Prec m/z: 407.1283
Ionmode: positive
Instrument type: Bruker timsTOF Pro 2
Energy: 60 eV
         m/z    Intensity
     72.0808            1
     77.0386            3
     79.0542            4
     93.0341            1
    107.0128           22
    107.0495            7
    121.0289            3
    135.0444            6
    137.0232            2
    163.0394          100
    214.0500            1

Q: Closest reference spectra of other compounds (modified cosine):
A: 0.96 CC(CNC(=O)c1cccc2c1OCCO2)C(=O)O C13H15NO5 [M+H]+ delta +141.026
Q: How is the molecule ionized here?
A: [M+H]+
Q: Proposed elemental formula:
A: C19H22N2O6S
Q: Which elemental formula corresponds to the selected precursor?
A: C19H23N2O6S+
Q: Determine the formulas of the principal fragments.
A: 163.0394 C9H7O3+; 107.0495 C7H7O+; 107.0128 C6H3O2+
Q: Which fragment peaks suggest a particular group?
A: 77.0386 = phenyl
Q: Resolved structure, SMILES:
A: CCN(CC)S(=O)(=O)c1ccc(O)c(NC(=O)c2cccc3c2OCCO3)c1
